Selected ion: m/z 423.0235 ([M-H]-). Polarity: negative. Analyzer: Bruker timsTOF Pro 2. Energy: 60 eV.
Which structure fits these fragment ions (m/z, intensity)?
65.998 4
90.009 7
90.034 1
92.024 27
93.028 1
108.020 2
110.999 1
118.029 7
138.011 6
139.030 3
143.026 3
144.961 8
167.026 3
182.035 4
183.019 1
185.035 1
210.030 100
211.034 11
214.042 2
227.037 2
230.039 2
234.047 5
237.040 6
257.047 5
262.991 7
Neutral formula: C18H12Cl2F2N4O2
Structure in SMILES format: O=C(Nc1cnn(C(F)F)c1)c1ccc(NC(=O)c2cc(Cl)cc(Cl)c2)cc1
Identify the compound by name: 3,5-dichloro-N-(4-{[1-(difluoromethyl)-1H-pyrazol-4-yl]carbamoyl}phenyl)benzamide
